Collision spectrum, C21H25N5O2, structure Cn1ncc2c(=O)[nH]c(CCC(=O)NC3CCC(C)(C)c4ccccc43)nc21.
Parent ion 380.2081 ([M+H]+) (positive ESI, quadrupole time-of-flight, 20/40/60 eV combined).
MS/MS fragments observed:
S above 30% of base peak: 117.0704 [C9H9+], 159.1175 [C12H15+], 205.0727 [C9H9N4O2+] | M 5-30%: 91.0547 [C7H7+], 115.0547 [C9H7+], 177.0779 [C8H9N4O+], 222.0992 [C9H12N5O2+], 380.2088 [C21H26N5O2+]
Collision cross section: 200.6
